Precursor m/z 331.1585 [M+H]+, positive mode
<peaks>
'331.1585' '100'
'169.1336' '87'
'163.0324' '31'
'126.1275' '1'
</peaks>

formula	C17H22N4OS
fragments	169.1336 C9H17N2O+, 163.0324 C8H7N2S+
groups	amide, tertiary amine, benzene ring, piperidine
smiles	CCN1CCC(CNC(=O)c2nc(-c3ccccc3)ns2)CC1
instrument	Orbitrap ID-X
collision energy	NCE 20%
